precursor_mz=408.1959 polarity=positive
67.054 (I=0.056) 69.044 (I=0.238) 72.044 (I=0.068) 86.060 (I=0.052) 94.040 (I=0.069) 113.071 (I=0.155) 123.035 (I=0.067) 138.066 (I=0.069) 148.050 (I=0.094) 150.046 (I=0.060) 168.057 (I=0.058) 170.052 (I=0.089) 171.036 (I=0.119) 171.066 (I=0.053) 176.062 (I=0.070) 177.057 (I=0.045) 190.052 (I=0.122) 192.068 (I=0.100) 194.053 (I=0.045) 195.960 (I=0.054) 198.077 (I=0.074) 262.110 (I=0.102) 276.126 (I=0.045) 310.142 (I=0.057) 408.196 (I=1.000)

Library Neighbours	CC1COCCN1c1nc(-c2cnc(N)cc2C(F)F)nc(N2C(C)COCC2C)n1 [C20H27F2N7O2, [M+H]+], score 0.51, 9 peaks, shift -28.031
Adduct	[M+H]+
Candidate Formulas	C28H25NO2 (+0.2 ppm), C18H23F2N7O2 (+1.2 ppm), C18H31FNO6P (+3.2 ppm); 52 CHNOPSFCl formulas within 5 ppm
Formula	C18H23F2N7O2
Groups	pyridine; morpholine
Smiles	CC1COCCN1c1nc(-c2cnc(N)cc2C(F)F)nc(N2CCOCC2)n1
Instrument	Orbitrap ID-X
Collision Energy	stepped or merged NCE 20/60/75
